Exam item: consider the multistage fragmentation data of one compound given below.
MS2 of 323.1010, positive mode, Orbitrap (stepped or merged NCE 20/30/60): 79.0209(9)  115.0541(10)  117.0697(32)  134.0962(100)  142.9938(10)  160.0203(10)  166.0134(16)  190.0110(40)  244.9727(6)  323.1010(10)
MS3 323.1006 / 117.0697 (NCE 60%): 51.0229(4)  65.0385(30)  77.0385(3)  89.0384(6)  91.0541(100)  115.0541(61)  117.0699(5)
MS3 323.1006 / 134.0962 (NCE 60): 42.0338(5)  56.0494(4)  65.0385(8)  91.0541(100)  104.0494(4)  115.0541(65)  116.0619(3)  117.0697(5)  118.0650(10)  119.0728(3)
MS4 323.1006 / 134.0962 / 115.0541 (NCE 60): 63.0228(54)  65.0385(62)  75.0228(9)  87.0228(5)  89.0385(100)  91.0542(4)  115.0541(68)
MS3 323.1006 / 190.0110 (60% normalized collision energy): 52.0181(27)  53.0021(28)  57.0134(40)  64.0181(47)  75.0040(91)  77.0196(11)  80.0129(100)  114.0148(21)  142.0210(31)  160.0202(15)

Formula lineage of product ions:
C16H14F3N2O2+, minus C7H5F3N2O2 gives C9H9+
C16H14F3N2O2+, minus C7H2F3NO2 gives C9H12N+, minus H5N gives C9H7+
C16H14F3N2O2+, minus C9H11N gives C7H3F3NO2+
{"adduct": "[M+H-H2O]+", "formula": "C16H15F3N2O3", "smiles": "FC(F)(F)c1cc(C(=O)NCC(C)(O)c2ccccc2)c[nH]c1=O"}
